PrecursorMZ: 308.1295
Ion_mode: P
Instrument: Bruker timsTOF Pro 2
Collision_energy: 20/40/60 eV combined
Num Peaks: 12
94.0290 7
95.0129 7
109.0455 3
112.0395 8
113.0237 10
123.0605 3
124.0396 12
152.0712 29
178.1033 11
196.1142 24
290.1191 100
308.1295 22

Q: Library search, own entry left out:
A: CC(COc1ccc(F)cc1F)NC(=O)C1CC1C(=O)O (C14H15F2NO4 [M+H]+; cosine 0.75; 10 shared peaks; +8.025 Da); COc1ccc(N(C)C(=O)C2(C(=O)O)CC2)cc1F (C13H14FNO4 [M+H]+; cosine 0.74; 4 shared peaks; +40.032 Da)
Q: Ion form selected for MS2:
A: [M+H]+
Q: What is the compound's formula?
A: C16H18FNO4
Q: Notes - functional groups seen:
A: carboxylic acid; amide; benzene ring; morpholine; aryl fluoride
Q: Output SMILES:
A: C1(C)CN(C(=O)C2CC2C(=O)O)CC(c2ccc(F)cc2)O1
Q: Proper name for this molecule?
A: 2-[2-(4-fluorophenyl)-6-methylmorpholine-4-carbonyl]cyclopropane-1-carboxylic acid
